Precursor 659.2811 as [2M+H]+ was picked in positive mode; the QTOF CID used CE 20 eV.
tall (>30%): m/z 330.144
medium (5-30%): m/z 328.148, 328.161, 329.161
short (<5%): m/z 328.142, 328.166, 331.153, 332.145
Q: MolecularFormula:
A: C17H19N3O4
